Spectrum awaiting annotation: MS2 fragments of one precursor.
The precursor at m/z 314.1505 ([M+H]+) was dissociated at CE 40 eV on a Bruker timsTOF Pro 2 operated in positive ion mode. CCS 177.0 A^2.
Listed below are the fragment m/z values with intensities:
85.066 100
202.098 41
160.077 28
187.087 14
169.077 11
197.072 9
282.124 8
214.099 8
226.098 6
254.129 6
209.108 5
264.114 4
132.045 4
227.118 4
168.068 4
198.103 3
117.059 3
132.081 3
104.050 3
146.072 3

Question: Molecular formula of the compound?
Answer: C17H19N3O3
Question: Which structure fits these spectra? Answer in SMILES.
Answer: COC1(c2nc(-c3cccc(N4CCCC4=O)c3)no2)CCC1
Question: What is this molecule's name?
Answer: 1-{3-[5-(1-methoxycyclobutyl)-1,2,4-oxadiazol-3-yl]phenyl}pyrrolidin-2-one
